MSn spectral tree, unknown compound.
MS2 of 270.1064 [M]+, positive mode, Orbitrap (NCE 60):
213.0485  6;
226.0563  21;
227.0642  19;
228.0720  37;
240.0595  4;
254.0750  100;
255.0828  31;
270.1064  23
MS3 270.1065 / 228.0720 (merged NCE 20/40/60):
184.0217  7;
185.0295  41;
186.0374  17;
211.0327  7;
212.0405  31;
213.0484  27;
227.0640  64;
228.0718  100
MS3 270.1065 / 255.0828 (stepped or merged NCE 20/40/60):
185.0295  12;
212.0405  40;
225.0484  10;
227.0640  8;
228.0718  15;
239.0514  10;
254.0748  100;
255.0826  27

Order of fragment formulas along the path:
C15H16N3S+, minus C2H4N gives C13H12N2S+
C15H16N3S+, minus CH3 gives C14H13N3S+
FORMULA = C15H16N3S+
SMILES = CNc1ccc2nc3ccc(=[N+](C)C)cc-3sc2c1
